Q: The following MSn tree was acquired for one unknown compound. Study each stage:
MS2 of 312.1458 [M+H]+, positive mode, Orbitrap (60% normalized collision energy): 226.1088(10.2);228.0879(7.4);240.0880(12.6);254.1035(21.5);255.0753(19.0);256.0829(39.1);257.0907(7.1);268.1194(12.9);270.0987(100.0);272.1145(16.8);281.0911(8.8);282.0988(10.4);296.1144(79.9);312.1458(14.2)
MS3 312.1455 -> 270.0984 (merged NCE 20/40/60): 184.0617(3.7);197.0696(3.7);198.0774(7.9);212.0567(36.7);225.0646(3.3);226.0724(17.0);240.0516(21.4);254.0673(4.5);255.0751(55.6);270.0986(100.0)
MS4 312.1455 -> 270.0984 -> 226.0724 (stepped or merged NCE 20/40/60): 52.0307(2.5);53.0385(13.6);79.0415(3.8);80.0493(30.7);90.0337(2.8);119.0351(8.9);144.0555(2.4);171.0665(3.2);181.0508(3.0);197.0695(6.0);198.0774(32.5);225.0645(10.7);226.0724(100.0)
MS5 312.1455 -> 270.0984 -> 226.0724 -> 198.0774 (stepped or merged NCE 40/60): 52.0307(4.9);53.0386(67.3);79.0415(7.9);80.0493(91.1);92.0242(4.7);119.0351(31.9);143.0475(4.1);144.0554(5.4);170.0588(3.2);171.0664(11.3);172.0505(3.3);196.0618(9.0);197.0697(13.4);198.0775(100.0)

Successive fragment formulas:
C16H18N5O2+ -(C3H6)-> C13H12N5O2+ -(C2H4O)-> C11H8N5O+ -(CO)-> C10H8N5+
{"formula": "C16H17N5O2", "smiles": "COc1cc(Nc2ncnc3c2ncn3C2CC2)cc(OC)c1"}
